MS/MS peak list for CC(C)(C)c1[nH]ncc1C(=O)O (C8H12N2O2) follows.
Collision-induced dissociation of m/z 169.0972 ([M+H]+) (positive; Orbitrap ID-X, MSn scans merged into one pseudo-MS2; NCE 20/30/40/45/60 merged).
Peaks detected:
41.038 (3, C3H5+), 42.034 (8), 57.070 (24, C4H9+), 68.049 (9), 69.044 (10, C3H5N2+), 80.049 (3), 95.024 (8, C4H3N2O+), 109.076 (36, C6H9N2+), 113.034 (5, C4H5N2O2+), 135.055 (5, C7H7N2O+), 169.097 (100, C8H13N2O2+)
